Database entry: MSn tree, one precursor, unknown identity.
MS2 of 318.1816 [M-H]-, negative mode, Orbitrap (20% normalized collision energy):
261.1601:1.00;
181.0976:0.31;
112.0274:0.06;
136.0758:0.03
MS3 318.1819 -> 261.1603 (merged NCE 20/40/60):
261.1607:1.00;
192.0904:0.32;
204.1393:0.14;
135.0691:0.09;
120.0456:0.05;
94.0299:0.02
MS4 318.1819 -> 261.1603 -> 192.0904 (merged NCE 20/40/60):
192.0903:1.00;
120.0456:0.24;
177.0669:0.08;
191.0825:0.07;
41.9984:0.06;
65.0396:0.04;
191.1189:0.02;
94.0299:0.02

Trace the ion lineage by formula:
C17H24N3O3- -(C2H3NO)-> C15H21N2O2- -(C5H9)-> C10H12N2O2-
1. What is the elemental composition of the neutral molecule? C17H25N3O3
2. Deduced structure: C1CCC1CN(CC(=O)NC)C(=O)c1cc(CC)c(=O)n(C)c1
